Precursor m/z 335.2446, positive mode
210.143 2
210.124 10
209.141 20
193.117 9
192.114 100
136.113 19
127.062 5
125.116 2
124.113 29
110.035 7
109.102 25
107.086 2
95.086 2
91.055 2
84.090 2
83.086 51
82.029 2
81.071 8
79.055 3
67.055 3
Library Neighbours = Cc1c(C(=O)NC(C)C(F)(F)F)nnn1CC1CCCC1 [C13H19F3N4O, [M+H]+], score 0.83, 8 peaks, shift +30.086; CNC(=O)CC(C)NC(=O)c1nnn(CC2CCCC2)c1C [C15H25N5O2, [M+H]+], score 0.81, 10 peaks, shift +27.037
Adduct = [M+H]+
Formula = C18H30N4O2
Precursor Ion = C18H31N4O2+
Fragments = 192.114 C10H14N3O+, 124.113 C8H14N+, 83.086 C6H11+
Rdbe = 6
Smiles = C1CCCC1Cn1nnc(C(=O)NC(C2CC2)C(C)(C)CO)c1C
Instrument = Bruker timsTOF Pro 2
Collision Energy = 40 eV
Ccs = 189.3
